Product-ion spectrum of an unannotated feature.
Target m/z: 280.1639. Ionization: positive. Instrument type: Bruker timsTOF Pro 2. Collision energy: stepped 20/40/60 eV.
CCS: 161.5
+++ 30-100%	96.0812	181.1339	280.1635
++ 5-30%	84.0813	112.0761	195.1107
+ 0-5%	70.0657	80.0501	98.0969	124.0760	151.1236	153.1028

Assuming [M+H]+, subtracting the adduct gives 280.1639 - 1.0073 = 279.1566 Da for the neutral.
formula_candidates=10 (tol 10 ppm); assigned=C12H20F3N3O; error=+2.8 ppm; rdbe=3
Consistent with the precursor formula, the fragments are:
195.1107 C8H14F3N2+, loss of C4H7NO
181.1339 C10H17N2O+, loss of C2H4F3N
112.0761 C6H10NO+, loss of C6H11F3N2
96.0812 C6H10N+, loss of C6H11F3N2O
84.0813 C5H10N+, loss of C7H11F3N2O; tetrahydropyridinium (piperidine type)
Identified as O=C(CN1CCCC(NCC(F)(F)F)C1)NC1CC1 (molecular formula C12H20F3N3O).
